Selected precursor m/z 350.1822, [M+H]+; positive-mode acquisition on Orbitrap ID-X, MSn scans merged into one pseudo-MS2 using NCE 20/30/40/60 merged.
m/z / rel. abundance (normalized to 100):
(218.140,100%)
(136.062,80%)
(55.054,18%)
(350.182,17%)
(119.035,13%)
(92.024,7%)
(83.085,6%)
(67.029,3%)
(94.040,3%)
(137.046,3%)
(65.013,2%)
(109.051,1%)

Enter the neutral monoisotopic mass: 349.1750
Ion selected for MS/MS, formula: C16H24N5O4+
Major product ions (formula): 218.140 C11H16N5+; 136.062 C5H6N5+; 119.035 C5H3N4+; 83.085 C6H11+; 55.054 C4H7+
Annotation, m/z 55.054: C4H7+
NEUTRAL_LOSSES: C5H8O4 (an anhydropentose) to 218.140
Key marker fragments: 136.062 = protonated adenine
Which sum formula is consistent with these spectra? C16H23N5O4
Unsaturation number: 8
Which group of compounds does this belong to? Purine nucleosides
Anyone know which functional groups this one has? alcohol, imidazole, pyrimidine
Proposed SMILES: OCC1OC(n2cnc3c(NC4CCCCC4)ncnc32)C(O)C1O
Compound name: N6-Cyclohexyladenosine
